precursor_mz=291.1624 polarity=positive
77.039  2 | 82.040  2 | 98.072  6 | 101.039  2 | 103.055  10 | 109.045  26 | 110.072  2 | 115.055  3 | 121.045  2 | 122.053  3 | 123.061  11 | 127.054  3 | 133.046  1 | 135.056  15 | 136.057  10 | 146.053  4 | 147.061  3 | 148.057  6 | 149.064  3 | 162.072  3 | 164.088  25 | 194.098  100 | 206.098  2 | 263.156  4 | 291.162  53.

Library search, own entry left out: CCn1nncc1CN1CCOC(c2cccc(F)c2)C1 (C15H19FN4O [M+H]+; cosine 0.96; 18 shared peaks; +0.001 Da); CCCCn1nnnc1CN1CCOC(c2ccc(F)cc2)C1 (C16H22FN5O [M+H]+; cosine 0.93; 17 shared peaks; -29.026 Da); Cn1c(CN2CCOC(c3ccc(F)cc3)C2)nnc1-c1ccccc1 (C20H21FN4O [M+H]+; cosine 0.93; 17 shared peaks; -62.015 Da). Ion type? [M+H]+. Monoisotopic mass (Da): 290.1543. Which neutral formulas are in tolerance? C17H23ClN2 (+0.5 ppm), C15H19FN4O (+2.9 ppm), C15H22N4S (-4.8 ppm), C10H19F5N4 (+7.4 ppm), C10H22N6O2S (+9.1 ppm); 17 CHNOPSFCl formulas within 10 ppm. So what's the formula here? C15H19FN4O. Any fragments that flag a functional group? 109.045 = fluorobenzyl. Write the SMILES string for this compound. CCn1nncc1CN1CCOC(c2ccc(F)cc2)C1. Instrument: Bruker timsTOF Pro 2. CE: stepped 20/40/60 eV. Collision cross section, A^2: 172.9.
